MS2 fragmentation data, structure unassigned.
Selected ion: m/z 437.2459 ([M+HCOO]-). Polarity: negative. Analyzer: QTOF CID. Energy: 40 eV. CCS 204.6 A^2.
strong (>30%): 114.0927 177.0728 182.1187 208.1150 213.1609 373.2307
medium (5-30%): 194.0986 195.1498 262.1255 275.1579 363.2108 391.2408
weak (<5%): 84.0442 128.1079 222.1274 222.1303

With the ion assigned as [M+HCOO]-, the free molecule has mass 437.2459 - 44.9982 = 392.2477.
Got 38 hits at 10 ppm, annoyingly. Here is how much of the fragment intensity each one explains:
C22H33FN2O3 +0.4 ppm, 99%
C18H32N8S +1.6 ppm, 100%
C25H32N2O2 +3.4 ppm, 100%
Fragments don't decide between C22H33FN2O3 and C18H32N8S here. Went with C22H33FN2O3 (+0.4 ppm, RDBE 7).
Peak-by-peak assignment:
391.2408 C22H32FN2O3-, loss of formic acid from the adduct (CH2O2)
373.2307 C22H30FN2O2-, loss of CH4O3
213.1609 C11H21N2O2-, loss of C12H13FO3
208.1150 C12H15FNO-, loss of C11H19NO4
182.1187 C10H16NO2-, loss of C13H18FNO3
177.0728 C11H10FO-, loss of C12H24N2O4
114.0927 C6H12NO-, loss of C17H22FNO4
Result: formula C22H33FN2O3, SMILES CC(C)CCC(=O)NCC1(O)CCN(C(=O)CC(C)(C)c2ccc(F)cc2)C1
